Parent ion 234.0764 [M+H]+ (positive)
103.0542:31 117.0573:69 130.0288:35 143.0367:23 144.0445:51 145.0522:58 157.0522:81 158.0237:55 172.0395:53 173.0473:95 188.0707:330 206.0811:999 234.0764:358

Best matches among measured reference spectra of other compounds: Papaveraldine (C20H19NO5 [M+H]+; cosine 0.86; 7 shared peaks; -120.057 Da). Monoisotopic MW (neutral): 233.0688. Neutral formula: C12H11NO4. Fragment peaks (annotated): 206.0811 C11H12NO3+, 188.0707 C11H10NO2+, 173.0473 C10H7NO2+, 172.0395 C10H6NO2+, 158.0237 C9H4NO2+, 157.0522 C10H7NO+, 145.0522 C9H7NO+, 144.0445 C9H6NO+. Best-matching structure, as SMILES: COc1cc2ccc(C(=O)O)nc2cc1OC. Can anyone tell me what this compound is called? 6,7-Dimethoxyquinoline-2-carboxylic acid. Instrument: Orbitrap ID-X. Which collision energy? NCE 20/30/60 merged.
